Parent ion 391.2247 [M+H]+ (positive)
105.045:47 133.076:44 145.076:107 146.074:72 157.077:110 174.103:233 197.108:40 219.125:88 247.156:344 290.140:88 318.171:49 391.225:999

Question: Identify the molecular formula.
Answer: C22H26N6O
Question: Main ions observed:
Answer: 318.171 C19H20N5+; 290.140 C17H16N5+; 247.156 C13H19N4O+; 219.125 C11H15N4O+; 174.103 C10H12N3+; 157.077 C10H9N2+; 145.076 C9H9N2+; 105.045 C6H5N2+
Question: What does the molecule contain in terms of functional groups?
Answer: amide, benzene ring, pyridine, pyrrolidine, pyrimidine
Question: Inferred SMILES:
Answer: Cc1nc(C(=O)N(C)C)nc(N2CCC(Nc3ccnc4ccccc34)C2)c1C
Question: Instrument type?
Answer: Bruker timsTOF Pro 2
Question: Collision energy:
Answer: stepped 20/40/60 eV
Question: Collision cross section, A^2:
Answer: 196.2
